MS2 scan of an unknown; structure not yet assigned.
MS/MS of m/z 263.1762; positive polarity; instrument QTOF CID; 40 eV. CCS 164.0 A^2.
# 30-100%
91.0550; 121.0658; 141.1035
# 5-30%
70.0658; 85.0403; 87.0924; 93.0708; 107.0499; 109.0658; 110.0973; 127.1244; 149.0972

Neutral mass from [M+H]+: 263.1762 - 1.0073 = 262.1689 Da.
Mass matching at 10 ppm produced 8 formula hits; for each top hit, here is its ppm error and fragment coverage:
C12H23FN2O3 -1.3 ppm, 34%
C15H22N2O2 +3.0 ppm, 100%
C10H23ClN6 +6.3 ppm, 52%
C8H19FN8O +8.9 ppm, 48%
No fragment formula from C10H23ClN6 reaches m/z 141.1035, yet C15H22N2O2 explains it as C7H13N2O+.
Top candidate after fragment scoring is C15H22N2O2 at +3.0 ppm with RDBE 6.
My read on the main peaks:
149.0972 C10H13O+, loss of C5H10N2O
141.1035 C7H13N2O+, loss of C8H10O
121.0658 C8H9O+, loss of C7H14N2O
110.0973 C7H12N+, loss of C8H11NO2
109.0658 C7H9O+, loss of C8H14N2O
91.0550 C7H7+, loss of C8H16N2O2
87.0924 C4H11N2+, loss of C11H12O2
85.0403 C3H5N2O+, loss of C12H18O
70.0658 C4H8N+, loss of C11H15NO2; pyrrolinium (proline/pyrrolidine immonium)
Structure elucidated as c1(OC(CC)C(=O)N2CCC(N)C2)cccc(C)c1; its formula is C15H22N2O2.
